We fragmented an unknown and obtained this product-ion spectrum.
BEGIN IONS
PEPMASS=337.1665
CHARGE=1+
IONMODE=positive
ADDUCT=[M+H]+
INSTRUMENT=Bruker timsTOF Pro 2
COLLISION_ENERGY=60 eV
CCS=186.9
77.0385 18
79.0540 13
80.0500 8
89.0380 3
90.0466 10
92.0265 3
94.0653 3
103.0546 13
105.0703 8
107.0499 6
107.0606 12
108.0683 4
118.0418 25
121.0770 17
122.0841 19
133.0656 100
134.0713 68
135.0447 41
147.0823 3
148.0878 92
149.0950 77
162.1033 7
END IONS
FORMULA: C19H20N4O2
SMILES: COc1ccc(-c2cnc(CN3CCc4cnc(C)nc4C3)o2)cc1
